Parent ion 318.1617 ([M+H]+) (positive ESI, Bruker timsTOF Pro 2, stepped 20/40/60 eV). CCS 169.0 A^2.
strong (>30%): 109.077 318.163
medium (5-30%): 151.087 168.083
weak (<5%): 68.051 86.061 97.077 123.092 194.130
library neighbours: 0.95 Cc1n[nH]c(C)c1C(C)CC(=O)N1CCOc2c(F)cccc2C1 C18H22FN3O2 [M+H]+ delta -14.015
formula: C17H20FN3O2
name: 3-(3,5-dimethyl-1H-pyrazol-4-yl)-1-(7-fluoro-2,3,4,5-tetrahydro-1,4-benzoxazepin-4-yl)propan-1-one
smiles: Cc1n[nH]c(C)c1CCC(=O)N1CCOc2ccc(F)cc2C1
